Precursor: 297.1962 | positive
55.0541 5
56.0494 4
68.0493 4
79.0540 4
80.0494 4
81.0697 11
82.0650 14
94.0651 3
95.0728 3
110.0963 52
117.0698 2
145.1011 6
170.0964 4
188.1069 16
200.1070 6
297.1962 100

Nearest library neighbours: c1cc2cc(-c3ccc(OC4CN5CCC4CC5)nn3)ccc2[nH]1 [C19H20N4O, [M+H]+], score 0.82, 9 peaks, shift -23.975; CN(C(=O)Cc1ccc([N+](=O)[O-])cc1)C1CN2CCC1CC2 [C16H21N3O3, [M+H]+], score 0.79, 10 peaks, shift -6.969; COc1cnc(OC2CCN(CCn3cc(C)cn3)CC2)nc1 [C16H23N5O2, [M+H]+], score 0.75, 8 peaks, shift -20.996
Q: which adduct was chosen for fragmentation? [M+H]+
exact_mass_neutral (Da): 296.1889
What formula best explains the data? C19H24N2O
Note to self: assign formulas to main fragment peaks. 188.1069 C12H14NO+; 110.0963 C7H12N+; 82.0650 C5H8N+
Which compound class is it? Organoheterocyclic compounds > Isoquinolines and derivatives > Isoquinolones and derivatives
What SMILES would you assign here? N12CCC(CC1)C(N1CC3CCCc4cccc(c43)C1=O)C2
Any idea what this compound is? Palonosetron
Which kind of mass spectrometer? Orbitrap ID-X, MSn scans merged into one pseudo-MS2
CE: merged NCE 20/40/45/60
